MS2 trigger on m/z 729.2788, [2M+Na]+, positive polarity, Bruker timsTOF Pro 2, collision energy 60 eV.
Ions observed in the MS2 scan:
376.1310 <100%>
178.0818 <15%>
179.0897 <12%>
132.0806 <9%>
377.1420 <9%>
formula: C18H21F2NO4
fragments: 132.0806 C9H10N+
smiles: O=C(O)CCN(C(=O)C1CC1c1ccc(F)c(F)c1)C1CCOCC1
